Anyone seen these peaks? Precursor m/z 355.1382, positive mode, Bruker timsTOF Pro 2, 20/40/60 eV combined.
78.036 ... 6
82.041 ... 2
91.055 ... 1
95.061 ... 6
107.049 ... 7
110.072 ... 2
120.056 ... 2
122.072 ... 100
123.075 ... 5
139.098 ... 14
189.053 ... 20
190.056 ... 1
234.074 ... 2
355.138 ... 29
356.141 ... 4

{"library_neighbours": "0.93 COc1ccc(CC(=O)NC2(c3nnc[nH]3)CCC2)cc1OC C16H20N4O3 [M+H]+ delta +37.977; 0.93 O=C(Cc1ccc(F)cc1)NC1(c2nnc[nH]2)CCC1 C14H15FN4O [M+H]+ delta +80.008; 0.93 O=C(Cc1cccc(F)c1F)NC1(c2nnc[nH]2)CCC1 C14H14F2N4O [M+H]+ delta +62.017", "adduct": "[M+H]+", "neutral_mass": "354.1304", "candidate_formulas": "C16H17F3N4O2 (+1.6 ppm), C21H20ClFN2 (+2.9 ppm), C9H14F4N10O (+5.9 ppm), C9H22F4N6S2 (+7.3 ppm); 86 CHNOPSFCl formulas within 10 ppm", "formula": "C16H17F3N4O2", "groups": "amide; benzene ring; trifluoromethyl", "smiles": "O=C(Cc1cccc(OCC(F)(F)F)c1)NC1(c2nnc[nH]2)CCC1"}
